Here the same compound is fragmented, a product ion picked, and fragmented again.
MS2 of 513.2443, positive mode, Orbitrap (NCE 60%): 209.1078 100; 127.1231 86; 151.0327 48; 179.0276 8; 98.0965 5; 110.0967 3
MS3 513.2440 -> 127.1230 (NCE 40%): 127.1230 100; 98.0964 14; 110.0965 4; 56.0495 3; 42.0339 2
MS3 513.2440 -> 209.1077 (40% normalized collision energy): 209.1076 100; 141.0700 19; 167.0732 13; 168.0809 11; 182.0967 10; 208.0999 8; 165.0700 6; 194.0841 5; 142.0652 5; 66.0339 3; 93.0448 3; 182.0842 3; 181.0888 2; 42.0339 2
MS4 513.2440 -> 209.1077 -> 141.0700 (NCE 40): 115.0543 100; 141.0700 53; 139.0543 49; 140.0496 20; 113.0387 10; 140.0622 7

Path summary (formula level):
C29H33N6OS+ -(C22H18N4OS)-> C7H15N2+
C29H33N6OS+ -(C15H20N4OS)-> C14H13N2+ -(C3H4N2)-> C11H9+
Adduct: [M+H]+
Formula: C29H32N6OS
Smiles: Cc1cc(-c2ccc3c(c2)CCC3N2CC3(CCN(C(=O)Cc4cn5cc(C)sc5n4)CC3)C2)ncn1
